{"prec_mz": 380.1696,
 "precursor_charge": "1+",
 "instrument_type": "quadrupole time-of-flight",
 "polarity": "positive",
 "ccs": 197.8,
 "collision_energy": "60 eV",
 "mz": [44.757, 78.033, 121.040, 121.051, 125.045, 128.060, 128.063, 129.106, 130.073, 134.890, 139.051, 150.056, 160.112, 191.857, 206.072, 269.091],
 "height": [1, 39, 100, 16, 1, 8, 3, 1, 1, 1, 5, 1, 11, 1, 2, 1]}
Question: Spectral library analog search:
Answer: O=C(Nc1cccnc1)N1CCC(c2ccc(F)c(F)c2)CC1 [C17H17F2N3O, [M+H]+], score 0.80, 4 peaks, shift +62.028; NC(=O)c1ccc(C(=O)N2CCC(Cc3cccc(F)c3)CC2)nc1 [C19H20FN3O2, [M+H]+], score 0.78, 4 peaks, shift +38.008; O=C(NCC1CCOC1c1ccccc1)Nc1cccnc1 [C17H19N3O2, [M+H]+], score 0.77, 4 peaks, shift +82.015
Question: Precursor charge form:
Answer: [M+Na]+
Question: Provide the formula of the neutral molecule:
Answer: C18H23N5O3
Question: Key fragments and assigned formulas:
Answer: 121.040 C6H5N2O+, 78.033 C5H4N+
Question: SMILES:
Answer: CC(C)c1nc(C2CCCCCN2C(=O)c2ccc(C(N)=O)cn2)no1
